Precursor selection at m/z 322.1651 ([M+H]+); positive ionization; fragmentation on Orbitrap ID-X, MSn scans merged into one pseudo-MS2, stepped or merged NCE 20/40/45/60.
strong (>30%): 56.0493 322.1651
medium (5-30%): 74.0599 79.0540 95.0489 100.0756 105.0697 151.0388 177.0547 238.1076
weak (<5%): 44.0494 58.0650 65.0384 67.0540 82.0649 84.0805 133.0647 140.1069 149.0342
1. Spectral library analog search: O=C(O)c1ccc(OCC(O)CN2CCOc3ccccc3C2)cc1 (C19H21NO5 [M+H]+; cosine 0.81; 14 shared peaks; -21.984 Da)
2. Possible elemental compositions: C17H23NO5 (+0.6 ppm), C10H23N7O3S (-1.5 ppm), C10H21ClFN9 (-4.4 ppm); 13 CHNOPSFCl formulas within 5 ppm
3. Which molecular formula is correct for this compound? C17H23NO5
4. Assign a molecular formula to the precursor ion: C17H24NO5+
5. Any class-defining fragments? 100.0756 = methylene-morpholinium
6. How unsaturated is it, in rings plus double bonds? 7
7. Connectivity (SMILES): c1cc(OCC(O)CN2CCOCC23CCC3)ccc1C(=O)O
